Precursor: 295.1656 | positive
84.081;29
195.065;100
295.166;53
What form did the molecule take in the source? [M+H]+. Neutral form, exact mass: 294.1580. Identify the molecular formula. C15H22N2O4. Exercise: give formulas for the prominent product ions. 195.065 C10H11O4+; 84.081 C5H10N+. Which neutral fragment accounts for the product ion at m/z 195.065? C5H12N2. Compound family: Anisoles. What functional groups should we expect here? amide, methoxy, secondary amine, benzene ring, piperidine. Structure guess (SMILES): c1(OC)c(OC)cc(C(=O)NC2CCCNC2)cc1OC. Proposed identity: troxipide. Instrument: Orbitrap ID-X. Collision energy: 20% (normalized).
